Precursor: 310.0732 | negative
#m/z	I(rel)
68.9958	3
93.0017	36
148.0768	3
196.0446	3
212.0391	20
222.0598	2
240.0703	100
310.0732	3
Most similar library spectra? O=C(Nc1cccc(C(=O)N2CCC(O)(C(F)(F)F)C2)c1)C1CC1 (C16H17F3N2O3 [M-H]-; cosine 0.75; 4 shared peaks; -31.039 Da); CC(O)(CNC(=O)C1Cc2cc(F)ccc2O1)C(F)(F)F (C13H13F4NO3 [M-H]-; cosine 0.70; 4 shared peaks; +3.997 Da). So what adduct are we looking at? [M-H]-. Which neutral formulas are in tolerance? C12H16F3NO3S (+0.6 ppm), C10H19ClN3O4P (+1.0 ppm), C9H17F4NO4S (-3.1 ppm), C9H16Cl2FN7 (-7.6 ppm); 53 CHNOPSFCl formulas within 10 ppm. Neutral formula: C12H16F3NO3S. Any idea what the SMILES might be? CCS(=O)(=O)c1ccccc1NCC(C)(O)C(F)(F)F. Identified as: 3-{[2-(ethanesulfonyl)phenyl]amino}-1,1,1-trifluoro-2-methylpropan-2-ol. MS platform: Bruker timsTOF Pro 2. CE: 20 eV. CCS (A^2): 159.7.
